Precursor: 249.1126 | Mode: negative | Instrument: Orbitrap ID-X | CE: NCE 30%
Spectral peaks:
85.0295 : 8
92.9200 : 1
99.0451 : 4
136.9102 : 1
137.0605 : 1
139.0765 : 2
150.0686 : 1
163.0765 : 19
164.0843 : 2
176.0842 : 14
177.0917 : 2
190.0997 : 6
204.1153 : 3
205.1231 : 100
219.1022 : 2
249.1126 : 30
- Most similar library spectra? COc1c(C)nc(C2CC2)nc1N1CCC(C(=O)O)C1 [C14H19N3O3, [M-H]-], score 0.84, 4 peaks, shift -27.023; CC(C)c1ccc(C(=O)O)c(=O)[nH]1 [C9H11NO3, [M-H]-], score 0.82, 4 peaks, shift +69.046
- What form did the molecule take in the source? [M-H]-
- Which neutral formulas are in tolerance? C9H19ClN4O2 (+0.9 ppm), C8H19N4O3P (+1.6 ppm), C14H18O4 (-2.5 ppm), C7H15FN6O3 (+3.6 ppm); 6 CHNOPSFCl formulas within 5 ppm
- What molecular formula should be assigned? C14H18O4
- Assign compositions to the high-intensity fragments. 205.1231 C13H17O2-, 204.1153 C13H16O2-, 190.0997 C12H14O2-, 176.0842 C11H12O2-, 163.0765 C10H11O2-, 99.0451 C5H7O2-, 85.0295 C4H5O2-
- Can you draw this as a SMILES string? Cc1c(O)c(C)c(C)c2c1CCC(C)(C(=O)O)O2
- Chemical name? Trolox
